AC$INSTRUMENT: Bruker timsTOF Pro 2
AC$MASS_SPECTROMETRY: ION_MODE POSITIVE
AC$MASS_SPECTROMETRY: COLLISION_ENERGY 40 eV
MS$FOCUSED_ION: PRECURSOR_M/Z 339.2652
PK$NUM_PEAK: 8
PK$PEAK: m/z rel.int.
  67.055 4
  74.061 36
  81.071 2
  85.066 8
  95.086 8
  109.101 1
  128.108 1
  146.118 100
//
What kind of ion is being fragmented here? [M+H]+. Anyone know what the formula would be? C19H34N2O3. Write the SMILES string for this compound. O=C(NC1CCC2(CCCCC2)CC1)N(CCO)C1CCOCC1.
